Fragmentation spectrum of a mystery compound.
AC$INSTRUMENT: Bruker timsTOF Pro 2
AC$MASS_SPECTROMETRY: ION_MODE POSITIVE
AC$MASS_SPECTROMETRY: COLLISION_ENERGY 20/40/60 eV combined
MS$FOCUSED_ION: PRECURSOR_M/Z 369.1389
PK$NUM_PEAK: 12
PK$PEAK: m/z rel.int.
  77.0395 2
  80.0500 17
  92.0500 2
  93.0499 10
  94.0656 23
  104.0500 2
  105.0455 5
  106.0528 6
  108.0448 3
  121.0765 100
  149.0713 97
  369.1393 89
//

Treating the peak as [M+H]+ leaves a neutral of 369.1389 - 1.0073 = 368.1316 Da.
104 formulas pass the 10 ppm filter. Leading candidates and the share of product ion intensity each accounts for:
C12H20N10S2 +0.7 ppm, 100%
C14H15F3N8O -1.3 ppm, 100%
C17H14F2N8 +1.8 ppm, 100%
C19H20N4O2S +2.5 ppm, 100%
Equally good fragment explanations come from C19H20N4O2S and C12H20N10S2. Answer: C19H20N4O2S, with +2.5 ppm error and RDBE 12.
Working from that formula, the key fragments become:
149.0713 C8H9N2O+, loss of C11H12N2OS
121.0765 C7H9N2+, loss of C12H12N2O2S
106.0528 C6H6N2+, loss of C13H15N2O2S
105.0455 C6H5N2+, loss of C13H16N2O2S
Bond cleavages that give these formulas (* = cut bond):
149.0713 *C(=O)c1cn(C)nc1C1CC1
121.0765 *c1cn(C)nc1C1CC1
106.0528 *c1cn(*)nc1C1CC1
105.0455 *c1cn(*)nc1C1CC1
These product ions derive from CCOc1ccccc1-c1csc(NC(=O)c2cn(C)nc2C2CC2)n1, molecular formula C19H20N4O2S.
